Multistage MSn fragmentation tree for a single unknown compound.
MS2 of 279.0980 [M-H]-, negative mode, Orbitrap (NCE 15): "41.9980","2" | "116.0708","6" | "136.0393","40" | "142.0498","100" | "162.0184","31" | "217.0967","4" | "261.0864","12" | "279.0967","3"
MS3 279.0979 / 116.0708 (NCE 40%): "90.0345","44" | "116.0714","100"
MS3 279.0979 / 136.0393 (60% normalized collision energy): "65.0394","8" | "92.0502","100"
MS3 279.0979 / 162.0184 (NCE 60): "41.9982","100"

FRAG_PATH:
C13H15N2O5-, minus C8H5NO3 gives C5H10NO2-
C13H15N2O5-, minus C6H9NO3 gives C7H6NO2-
C13H15N2O5-, minus C5H11NO2 gives C8H4NO3-
FORMULA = C13H16N2O5
CLASS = Organic acids and derivatives > Carboxylic acids and derivatives > Amino acids, peptides, and analogues
SMILES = CC(C)C(NC(=O)Nc1ccccc1C(=O)O)C(=O)O
